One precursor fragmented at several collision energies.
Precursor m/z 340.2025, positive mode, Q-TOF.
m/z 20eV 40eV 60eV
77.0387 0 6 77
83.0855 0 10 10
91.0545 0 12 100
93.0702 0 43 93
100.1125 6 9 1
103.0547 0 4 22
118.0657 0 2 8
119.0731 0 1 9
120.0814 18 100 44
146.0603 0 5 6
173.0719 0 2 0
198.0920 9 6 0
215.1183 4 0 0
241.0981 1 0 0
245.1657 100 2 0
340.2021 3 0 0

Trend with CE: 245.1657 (C15H21N2O+) dominant early, 91.0545 (C7H7+) dominant late.
1. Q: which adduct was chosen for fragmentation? [M+H]+
2. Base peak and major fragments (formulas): 245.1657 C15H21N2O+, 120.0814 C8H10N+, 103.0547 C8H7+, 93.0702 C7H9+, 91.0545 C7H7+, 83.0855 C6H11+, 77.0387 C6H5+
3. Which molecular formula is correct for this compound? C20H25N3O2
4. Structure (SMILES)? O=C(NCc1ccc(Cn2ccccc2=O)cc1)NCC1CCCC1
